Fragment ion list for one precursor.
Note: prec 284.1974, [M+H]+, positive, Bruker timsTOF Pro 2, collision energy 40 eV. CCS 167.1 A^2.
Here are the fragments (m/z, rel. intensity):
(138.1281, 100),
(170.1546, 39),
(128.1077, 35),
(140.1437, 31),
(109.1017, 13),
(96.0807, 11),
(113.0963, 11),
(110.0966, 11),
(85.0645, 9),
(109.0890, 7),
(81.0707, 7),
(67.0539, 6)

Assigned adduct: [M+H]+. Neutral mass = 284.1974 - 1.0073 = 283.1901 Da.
Candidates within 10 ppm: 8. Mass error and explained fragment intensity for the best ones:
C14H25N3O3 +1.9 ppm, 100%
C8H26N7O2P +5.5 ppm, 36%
C12H22FN7 -6.9 ppm, 100%
C14H25N3O3 or C12H22FN7? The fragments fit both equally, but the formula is C14H25N3O3 (+1.9 ppm, RDBE 4).
Key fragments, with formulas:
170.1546 C10H20NO+, loss of C4H6N2O2
140.1437 C9H18N+, loss of C5H8N2O3
138.1281 C9H16N+, loss of C5H10N2O3
128.1077 C7H14NO+, loss of C7H12N2O2
113.0963 C7H13O+, loss of C7H13N3O2
110.0966 C7H12N+, loss of C7H14N2O3
109.1017 C8H13+, loss of C6H13N3O3
96.0807 C6H10N+, loss of C8H16N2O3
85.0645 C5H9O+, loss of C9H17N3O2
Substructure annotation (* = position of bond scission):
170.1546 *CN1CCCC1(CCC)COC
140.1437 *CN1CCCC1(C*)CCC
138.1281 *CN1CCCC1(C*)CCC
113.0963 *CC(*)(CCC)COC
Final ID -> CCCC1(COC)CCCN1Cc1nc(COC)no1 | C14H25N3O3
